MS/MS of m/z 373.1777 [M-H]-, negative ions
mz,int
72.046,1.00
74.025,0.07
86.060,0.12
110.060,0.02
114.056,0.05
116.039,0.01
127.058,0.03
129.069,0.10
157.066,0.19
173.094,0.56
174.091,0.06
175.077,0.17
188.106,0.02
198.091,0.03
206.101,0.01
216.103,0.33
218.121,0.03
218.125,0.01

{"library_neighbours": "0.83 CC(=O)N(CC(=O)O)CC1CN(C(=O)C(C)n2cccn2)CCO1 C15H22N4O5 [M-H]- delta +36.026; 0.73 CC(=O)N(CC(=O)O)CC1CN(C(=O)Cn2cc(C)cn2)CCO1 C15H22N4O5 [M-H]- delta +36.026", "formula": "C20H26N2O5", "diagnostic_ions": "74.025 = glycinate", "rdbe": "9", "smiles": "CC(=O)N(CC(=O)O)CC1CN(C(=O)CC2CCc3ccccc32)CCO1", "instrument": "Bruker timsTOF Pro 2", "collision_energy": "60 eV", "ccs": "188.2"}
